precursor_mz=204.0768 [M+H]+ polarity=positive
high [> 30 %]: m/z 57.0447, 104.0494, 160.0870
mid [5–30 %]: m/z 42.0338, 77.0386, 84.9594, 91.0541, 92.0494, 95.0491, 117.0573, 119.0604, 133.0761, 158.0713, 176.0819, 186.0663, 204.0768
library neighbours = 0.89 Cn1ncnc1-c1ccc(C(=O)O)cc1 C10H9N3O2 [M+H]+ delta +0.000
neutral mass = 203.0695
formula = C10H9N3O2
fragments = 186.0663 C10H8N3O+, 176.0819 C9H10N3O+, 160.0870 C9H10N3+, 158.0713 C9H8N3+, 95.0491 C6H7O+, 77.0386 C6H5+
smiles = Cn1cnc(-c2ccc(C(=O)O)cc2)n1
instrument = Orbitrap ID-X
collision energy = NCE 45
